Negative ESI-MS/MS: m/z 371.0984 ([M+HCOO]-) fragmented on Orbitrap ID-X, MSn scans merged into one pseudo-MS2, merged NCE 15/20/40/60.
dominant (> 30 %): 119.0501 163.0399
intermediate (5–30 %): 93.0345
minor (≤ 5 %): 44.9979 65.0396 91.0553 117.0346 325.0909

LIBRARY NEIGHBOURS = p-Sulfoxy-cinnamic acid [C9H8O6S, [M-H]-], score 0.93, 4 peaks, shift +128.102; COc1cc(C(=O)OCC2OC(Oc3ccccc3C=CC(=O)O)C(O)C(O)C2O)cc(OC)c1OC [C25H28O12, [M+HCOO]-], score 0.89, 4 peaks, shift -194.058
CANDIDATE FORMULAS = C15H18O8 (+0.1 ppm), C13H20F2O5S (+0.8 ppm), C13H18ClF3N2O2 (-2.1 ppm), C9H19FN6O2S2 (+2.2 ppm), C8H15F5N4O4 (-3.5 ppm); 34 CHNOPSFCl formulas within 5 ppm
FORMULA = C15H18O8
PRECURSOR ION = C16H19O10-
DIAGNOSTIC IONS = 163.0399 = coumarate
CLASS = Organic oxygen compounds > Organooxygen compounds > Carbohydrates and carbohydrate conjugates
NP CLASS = Shikimates and Phenylpropanoids / Phenylpropanoids (C6-C3)
SMILES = O=C(O)C=Cc1ccc(OC2OC(CO)C(O)C(O)C2O)cc1
NAME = 4-O-beta-D-glucosyl-4-coumaric acid
REPORTED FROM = Ribes rubrum, Ribes nigrum, Picea abies and others
